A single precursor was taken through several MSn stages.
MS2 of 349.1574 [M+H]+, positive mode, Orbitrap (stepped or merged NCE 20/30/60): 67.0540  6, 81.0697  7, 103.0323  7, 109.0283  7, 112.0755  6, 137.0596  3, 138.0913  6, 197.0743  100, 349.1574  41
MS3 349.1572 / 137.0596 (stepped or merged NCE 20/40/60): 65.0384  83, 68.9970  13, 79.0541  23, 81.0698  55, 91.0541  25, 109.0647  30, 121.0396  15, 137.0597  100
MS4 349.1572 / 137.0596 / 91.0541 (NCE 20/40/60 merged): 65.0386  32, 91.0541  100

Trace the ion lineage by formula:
C18H25N2O3S+, minus C10H16N2OS gives C8H9O2+, minus CH2O2 gives C7H7+
1. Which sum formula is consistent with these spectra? C18H24N2O3S
2. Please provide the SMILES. CCc1c(C)[nH]c(SCCOc2ccc(OC(C)C)cc2)nc1=O
